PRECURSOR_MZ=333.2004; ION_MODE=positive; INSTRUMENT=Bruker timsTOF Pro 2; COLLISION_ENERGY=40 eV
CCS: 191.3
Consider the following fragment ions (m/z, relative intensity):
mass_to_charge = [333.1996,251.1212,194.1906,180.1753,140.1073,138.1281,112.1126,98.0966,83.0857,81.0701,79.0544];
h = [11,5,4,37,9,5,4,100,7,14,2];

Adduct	[M+H]+
Formula	C19H28N2OS
Groups	amide, thioether, pyridine
Smiles	O=C(CSc1ccncc1)N(C1CCCCC1)C1CCCCC1
